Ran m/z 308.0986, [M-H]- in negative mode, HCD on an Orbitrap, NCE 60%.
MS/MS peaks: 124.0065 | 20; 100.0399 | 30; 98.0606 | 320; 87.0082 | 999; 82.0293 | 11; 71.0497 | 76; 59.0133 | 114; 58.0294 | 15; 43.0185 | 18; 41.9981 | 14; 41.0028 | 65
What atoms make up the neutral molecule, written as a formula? C11H19NO9
Identify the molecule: N-acetylneuraminic acid
Inferred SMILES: CC(=O)NC1C(O)CC(O)(C(=O)O)OC1C(O)C(O)CO
